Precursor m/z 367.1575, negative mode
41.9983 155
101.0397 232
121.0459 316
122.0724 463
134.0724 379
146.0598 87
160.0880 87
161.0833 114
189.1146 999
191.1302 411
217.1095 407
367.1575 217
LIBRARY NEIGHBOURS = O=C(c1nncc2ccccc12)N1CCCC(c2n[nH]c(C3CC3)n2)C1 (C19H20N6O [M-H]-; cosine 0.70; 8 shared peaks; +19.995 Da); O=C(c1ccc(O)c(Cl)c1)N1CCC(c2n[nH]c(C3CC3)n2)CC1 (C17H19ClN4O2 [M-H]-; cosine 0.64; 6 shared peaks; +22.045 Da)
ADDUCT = [M-H]-
CANDIDATE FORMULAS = C20H21FN4O2 (-0.2 ppm), C20H29FOS2 (+1.1 ppm), C17H22F2N4O3 (-3.3 ppm), C15H24N6O3S (+4.7 ppm); 36 CHNOPSFCl formulas within 5 ppm
FORMULA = C20H21FN4O2
FRAGMENTS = 217.1095 C11H13N4O-; 191.1302 C10H15N4-; 189.1146 C10H13N4-; 134.0724 C7H8N3-; 122.0724 C6H8N3-
SMILES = Cc1c(C(=O)N2CCCC(c3n[nH]c(C4CC4)n3)C2)oc2ccc(F)cc12
INSTRUMENT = Orbitrap ID-X, MSn scans merged into one pseudo-MS2
COLLISION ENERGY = stepped or merged NCE 20/40/45/60
